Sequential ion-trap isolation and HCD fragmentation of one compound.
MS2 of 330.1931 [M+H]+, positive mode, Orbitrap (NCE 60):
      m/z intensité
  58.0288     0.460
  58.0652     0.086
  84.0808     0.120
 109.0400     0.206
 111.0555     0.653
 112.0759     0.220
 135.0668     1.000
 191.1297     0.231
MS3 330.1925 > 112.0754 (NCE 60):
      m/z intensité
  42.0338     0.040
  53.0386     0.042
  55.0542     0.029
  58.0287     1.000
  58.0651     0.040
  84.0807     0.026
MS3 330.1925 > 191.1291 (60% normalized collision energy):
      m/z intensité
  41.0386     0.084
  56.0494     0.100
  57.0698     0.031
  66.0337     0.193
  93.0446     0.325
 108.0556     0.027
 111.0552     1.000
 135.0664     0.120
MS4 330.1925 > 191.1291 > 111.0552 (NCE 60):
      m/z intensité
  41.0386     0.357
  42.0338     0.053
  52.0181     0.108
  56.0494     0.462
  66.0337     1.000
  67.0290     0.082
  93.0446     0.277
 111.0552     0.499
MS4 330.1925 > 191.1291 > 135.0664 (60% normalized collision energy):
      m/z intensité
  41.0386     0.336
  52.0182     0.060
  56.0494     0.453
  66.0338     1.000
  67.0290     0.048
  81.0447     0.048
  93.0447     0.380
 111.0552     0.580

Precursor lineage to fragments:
C17H24N5O2+ -(C11H14N4O)-> C6H10NO+
C17H24N5O2+ -(C7H9NO2)-> C10H15N4+ -(C4H8)-> C6H7N4+
Elemental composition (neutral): C17H23N5O2. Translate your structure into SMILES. O=C(NC)C1(c2nc(-c3ccc(NC(C)(C)C)cn3)no2)CCC1.
